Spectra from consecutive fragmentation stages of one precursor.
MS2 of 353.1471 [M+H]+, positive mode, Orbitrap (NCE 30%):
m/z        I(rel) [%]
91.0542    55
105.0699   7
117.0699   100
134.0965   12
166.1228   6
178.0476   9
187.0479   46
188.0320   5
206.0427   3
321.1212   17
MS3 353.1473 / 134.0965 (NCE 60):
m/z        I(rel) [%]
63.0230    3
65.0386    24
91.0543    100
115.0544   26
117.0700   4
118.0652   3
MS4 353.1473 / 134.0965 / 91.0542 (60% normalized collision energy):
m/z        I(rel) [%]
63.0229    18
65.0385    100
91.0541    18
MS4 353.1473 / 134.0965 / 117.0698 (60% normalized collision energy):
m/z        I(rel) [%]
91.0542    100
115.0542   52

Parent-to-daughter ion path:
C18H20F3N2O2+, minus C9H8F3NO2 gives C9H12N+, minus C2H5N gives C7H7+
C18H20F3N2O2+, minus C9H8F3NO2 gives C9H12N+, minus H3N gives C9H9+
{"formula": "C18H19F3N2O2", "smiles": "c1ccccc1CC(COC)NC(=O)Cc1cccc(C(F)(F)F)n1"}
